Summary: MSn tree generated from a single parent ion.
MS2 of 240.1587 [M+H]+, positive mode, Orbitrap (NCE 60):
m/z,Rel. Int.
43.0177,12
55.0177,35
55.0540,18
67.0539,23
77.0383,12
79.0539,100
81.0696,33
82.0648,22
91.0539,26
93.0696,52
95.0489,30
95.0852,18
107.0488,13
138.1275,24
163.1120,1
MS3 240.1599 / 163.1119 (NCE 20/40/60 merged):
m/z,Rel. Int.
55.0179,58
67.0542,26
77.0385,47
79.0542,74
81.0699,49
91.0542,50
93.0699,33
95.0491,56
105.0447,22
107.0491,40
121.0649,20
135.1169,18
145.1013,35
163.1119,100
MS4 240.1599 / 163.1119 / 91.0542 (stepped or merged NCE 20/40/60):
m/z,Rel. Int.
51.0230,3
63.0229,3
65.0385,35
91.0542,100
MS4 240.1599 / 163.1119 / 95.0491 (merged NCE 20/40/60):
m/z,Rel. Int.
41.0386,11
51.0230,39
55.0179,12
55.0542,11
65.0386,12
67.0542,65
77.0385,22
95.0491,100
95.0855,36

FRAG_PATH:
C13H22NO3+, minus C2H7NO2 gives C11H15O+, minus C4H8O gives C7H7+
C13H22NO3+, minus C2H7NO2 gives C11H15O+, minus C5H8 gives C6H7O+
FORMULA: C13H21NO3
NAME: (5E,7E)-3-acetamidoundeca-5,7-dienoic acid
SMILES: CCCC=CC=CCC(CC(=O)O)NC(C)=O
